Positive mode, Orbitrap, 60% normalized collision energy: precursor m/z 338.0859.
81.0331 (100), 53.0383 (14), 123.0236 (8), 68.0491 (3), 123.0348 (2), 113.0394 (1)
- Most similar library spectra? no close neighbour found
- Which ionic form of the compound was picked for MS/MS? [M+H]+
- Which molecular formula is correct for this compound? C16H16FNO4S
- Exercise: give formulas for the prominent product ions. 123.0236 C7H4FO+, 81.0331 C5H5O+, 53.0383 C4H5+
- Which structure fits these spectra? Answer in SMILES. O=C(c1cccc(F)c1)N1CCC(S(=O)(=O)Cc2ccco2)C1
